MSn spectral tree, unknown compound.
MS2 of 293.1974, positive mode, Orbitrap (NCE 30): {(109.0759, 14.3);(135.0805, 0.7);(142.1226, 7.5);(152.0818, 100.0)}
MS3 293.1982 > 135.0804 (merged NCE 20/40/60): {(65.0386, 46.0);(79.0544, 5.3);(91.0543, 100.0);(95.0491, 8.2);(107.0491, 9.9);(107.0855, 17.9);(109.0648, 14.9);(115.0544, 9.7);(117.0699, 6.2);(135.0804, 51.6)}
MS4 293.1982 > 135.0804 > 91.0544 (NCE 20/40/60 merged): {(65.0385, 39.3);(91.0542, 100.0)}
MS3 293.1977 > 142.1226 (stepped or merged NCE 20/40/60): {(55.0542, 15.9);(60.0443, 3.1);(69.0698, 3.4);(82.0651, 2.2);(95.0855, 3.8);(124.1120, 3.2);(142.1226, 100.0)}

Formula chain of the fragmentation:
C15H25N4O2+ -(C6H14N4O)-> C9H11O+ -(C2H4O)-> C7H7+
C15H25N4O2+ -(C7H9N3O)-> C8H16NO+
Adduct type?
[M+H]+
What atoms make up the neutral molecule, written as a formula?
C15H24N4O2
Inferred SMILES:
CCn1ccnc1CNC(=O)N1CC(C)(C)C2COCC21
